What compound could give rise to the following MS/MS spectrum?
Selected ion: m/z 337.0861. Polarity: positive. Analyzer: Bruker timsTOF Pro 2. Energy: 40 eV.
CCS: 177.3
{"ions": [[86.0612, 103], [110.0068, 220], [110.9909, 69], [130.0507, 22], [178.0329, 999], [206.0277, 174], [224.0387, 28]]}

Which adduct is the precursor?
[M+H]+
Which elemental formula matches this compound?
C15H16N2O5S
Output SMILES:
Cc1oc(-c2cccs2)nc1CC(=O)N1CCOCC1C(=O)O
